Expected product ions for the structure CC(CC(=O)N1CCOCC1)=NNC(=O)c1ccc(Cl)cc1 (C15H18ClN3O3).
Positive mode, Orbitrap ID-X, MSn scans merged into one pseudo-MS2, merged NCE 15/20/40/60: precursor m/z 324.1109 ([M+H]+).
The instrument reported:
138.9943; 100 "C7H4ClO+" | 139.0055; 39 | 237.0425; 37 "C11H10ClN2O2+" | 88.0753; 33 "C4H10NO+" | 75.0228; 32 "C6H3+" | 129.0100; 19 | 110.9995; 6 "C6H4Cl+" | 74.0149; 4 "C6H2+" | 168.1130; 3 "C8H14N3O+" | 93.0334; 2 "C6H5O+" | 84.9838; 2
